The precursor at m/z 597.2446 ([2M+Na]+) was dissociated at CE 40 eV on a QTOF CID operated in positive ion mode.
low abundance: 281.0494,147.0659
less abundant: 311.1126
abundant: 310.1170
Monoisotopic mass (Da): 287.1270
Determine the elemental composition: C15H17N3O3
What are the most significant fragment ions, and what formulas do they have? 310.1170 C15H17N3NaO3+
Ring/double-bond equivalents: 9
